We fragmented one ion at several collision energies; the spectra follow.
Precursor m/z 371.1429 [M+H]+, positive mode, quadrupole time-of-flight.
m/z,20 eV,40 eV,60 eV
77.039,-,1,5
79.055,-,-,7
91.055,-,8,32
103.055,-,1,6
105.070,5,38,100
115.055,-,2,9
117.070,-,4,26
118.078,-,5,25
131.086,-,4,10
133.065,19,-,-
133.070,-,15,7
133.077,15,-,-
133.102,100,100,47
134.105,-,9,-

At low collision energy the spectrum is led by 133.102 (C10H13+); at high energy, 105.070 (C8H9+) takes over.
What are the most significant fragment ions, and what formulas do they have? 133.102 C10H13+; 133.077 C8H9N2+; 118.078 C9H10+; 117.070 C9H9+; 105.070 C8H9+; 91.055 C7H7+. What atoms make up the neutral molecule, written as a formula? C20H22N2O3S. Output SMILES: Cc1ccc(-c2noc(CS(=O)(=O)Cc3ccc(C(C)C)cc3)n2)cc1. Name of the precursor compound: 3-(4-methylphenyl)-5-({[4-(propan-2-yl)phenyl]methanesulfonyl}methyl)-1,2,4-oxadiazole.
